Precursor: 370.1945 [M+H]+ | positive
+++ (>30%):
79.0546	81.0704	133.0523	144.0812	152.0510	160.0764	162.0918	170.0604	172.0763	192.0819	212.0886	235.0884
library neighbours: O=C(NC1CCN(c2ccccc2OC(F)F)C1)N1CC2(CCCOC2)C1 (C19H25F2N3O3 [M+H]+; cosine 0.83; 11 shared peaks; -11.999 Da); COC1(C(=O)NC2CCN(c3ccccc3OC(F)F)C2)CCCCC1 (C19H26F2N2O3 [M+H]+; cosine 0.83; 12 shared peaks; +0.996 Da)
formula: C18H25F2N3O3
fragments: 212.0886 C11H12F2NO+; 172.0763 C11H10NO+; 144.0812 C10H10N+
smiles: C(F)(F)Oc1ccccc1N1CCC(NC(=O)N2CCC(C)C2CO)C1
name: N-{1-[2-(difluoromethoxy)phenyl]pyrrolidin-3-yl}-2-(hydroxymethyl)-3-methylpyrrolidine-1-carboxamide
instrument: Bruker timsTOF Pro 2
collision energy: 60 eV
ccs: 182.1
